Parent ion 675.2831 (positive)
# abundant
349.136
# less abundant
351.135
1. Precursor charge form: [2M+Na]+
2. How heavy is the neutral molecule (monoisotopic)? 326.1464
3. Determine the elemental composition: C16H23FN2O2S
4. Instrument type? Bruker timsTOF Pro 2
5. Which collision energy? 20 eV
6. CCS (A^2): 241.7
